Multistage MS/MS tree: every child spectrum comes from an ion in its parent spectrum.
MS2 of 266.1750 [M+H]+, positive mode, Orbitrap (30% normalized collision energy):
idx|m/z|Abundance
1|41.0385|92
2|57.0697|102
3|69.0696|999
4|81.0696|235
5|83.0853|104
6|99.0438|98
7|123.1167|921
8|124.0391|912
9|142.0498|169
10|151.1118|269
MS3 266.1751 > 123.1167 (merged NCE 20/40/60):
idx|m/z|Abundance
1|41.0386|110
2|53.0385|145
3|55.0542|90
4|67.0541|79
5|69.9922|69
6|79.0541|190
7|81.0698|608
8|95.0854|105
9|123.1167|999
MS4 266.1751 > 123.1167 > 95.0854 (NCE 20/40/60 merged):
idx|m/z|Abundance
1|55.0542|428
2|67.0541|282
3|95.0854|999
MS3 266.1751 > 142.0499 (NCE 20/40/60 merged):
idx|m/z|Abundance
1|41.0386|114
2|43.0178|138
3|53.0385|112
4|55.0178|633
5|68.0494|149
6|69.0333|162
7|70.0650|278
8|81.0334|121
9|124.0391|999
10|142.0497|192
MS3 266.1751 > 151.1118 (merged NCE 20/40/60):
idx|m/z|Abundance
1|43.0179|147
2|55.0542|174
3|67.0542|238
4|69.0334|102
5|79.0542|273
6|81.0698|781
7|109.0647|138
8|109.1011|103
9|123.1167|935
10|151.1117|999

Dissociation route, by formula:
C15H24NO3+ -(C6H9NO3)-> C9H15+ -(C2H4)-> C7H11+
C15H24NO3+ -(C9H16)-> C6H8NO3+
C15H24NO3+ -(C5H9NO2)-> C10H15O+
FORMULA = C15H23NO3
NAME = (1s,3s)-3-[2,2-dimethyl-3-(2-methylprop-1-en-1-yl)cyclopropaneamido]cyclobutane-1-carboxylic acid
SMILES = CC(C)=CC1C(C(=O)NC2CC(C(=O)O)C2)C1(C)C
